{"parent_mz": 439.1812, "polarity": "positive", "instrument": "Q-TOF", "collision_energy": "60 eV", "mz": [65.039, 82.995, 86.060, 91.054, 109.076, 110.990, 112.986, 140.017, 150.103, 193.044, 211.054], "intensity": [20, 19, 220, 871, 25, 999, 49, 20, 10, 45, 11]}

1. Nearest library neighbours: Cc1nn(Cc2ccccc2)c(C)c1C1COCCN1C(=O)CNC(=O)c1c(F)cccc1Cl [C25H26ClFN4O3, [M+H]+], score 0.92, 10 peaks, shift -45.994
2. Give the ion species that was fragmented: [M+H]+
3. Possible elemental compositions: C14H26F4N4O7 (+0.4 ppm), C25H27ClF4 (+0.4 ppm), C23H26N4O3S (+3.1 ppm), C22H29Cl2FN4 (-3.2 ppm); 204 CHNOPSFCl formulas within 10 ppm
4. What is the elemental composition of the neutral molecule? C23H26N4O3S
5. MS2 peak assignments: 193.044 C9H9N2OS+, 110.990 C5H3OS+, 91.054 C7H7+, 86.060 C4H8NO+
6. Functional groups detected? amide, benzene ring, morpholine, thiophene, pyrazole
7. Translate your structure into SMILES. Cc1nn(Cc2ccccc2)c(C)c1C1COCCN1C(=O)CNC(=O)c1cccs1
